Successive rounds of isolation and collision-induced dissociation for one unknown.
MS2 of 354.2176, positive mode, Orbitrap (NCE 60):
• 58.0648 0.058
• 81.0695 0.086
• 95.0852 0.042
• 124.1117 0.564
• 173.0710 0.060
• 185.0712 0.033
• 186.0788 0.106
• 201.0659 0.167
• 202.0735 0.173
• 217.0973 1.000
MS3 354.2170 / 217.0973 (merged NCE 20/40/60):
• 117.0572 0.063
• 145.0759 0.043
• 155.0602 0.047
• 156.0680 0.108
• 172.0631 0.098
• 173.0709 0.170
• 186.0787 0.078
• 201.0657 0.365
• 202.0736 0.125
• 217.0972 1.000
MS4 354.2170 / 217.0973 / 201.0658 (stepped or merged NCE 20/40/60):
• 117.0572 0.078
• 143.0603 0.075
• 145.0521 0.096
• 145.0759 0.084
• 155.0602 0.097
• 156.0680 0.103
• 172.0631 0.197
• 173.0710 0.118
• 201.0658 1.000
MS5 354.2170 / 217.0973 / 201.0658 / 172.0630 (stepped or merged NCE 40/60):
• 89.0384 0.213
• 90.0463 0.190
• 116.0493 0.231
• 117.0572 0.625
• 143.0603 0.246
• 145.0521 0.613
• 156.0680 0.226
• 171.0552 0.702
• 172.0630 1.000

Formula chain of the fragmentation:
C21H28N3O2+, minus C9H15N gives C12H13N2O2+, minus CH4 gives C11H9N2O2+, minus CHO gives C10H8N2O+
So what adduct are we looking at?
[M+H]+
Provide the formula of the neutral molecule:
C21H27N3O2
Q: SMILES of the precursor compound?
COc1cc2nccc(N3CC(N4CC5CCCC5C4)C3)c2cc1OC
